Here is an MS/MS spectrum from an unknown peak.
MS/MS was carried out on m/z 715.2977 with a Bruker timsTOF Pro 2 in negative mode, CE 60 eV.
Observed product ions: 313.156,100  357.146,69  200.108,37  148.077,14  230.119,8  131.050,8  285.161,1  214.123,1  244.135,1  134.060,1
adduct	[2M-H]-
formula	C19H22N2O5
smiles	Cc1cc(C2(NC(=O)CCc3ccccc3C(=O)O)CCOCC2)on1
